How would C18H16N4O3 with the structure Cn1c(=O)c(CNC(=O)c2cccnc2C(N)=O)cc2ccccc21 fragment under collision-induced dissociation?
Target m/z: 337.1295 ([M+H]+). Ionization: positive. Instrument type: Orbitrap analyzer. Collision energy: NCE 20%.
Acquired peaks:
320.1034:26[C18H14N3O3+] 319.1194:6[C18H15N4O2+] 189.1023:22[C11H13N2O+] 172.0758:100[C11H10NO+] 149.0347:4[C7H5N2O2+]
